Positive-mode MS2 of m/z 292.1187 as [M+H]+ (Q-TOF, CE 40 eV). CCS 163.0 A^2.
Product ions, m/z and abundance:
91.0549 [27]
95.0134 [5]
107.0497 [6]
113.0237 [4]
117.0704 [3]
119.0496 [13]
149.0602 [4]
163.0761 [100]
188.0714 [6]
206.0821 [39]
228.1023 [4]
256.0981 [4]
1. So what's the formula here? C15H17NO5
2. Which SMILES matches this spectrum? O=C(NCCc1ccc2c(c1)OCCO2)C1(C(=O)O)CC1
